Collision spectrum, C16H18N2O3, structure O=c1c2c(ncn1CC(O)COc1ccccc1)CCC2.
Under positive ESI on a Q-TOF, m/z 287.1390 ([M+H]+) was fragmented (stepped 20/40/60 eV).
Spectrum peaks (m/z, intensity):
77.040 4
82.066 8
105.071 4
109.077 8
110.061 25
133.066 2
137.072 59
150.079 3
193.098 15
269.129 3
287.140 100
CCS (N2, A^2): 163.9
